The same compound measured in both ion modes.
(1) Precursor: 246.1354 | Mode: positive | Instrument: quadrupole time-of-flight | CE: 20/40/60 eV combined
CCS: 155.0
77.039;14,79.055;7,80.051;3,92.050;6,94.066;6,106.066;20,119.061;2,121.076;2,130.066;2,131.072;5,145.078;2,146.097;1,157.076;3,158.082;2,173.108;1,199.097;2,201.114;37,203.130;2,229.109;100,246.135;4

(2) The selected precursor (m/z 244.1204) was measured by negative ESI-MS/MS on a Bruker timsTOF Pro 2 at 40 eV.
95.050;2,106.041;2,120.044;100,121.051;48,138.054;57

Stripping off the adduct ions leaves 245.1281 from 246.1354 as [M+H]+; 245.1277 from 244.1204 as [M-H]-.
Formula	C12H15N5O
Fragments	from the [M+H]+ precursor, 229.109 C12H13N4O+; 201.114 C11H13N4+; 106.066 C7H8N+; 94.066 C6H8N+; 77.039 C6H5+
Name	3-methyl-5-{[(5-methylpyridin-2-yl)methyl]amino}-1H-pyrazole-4-carboxamide
Smiles	Cc1ccc(CNc2[nH]nc(C)c2C(N)=O)nc1
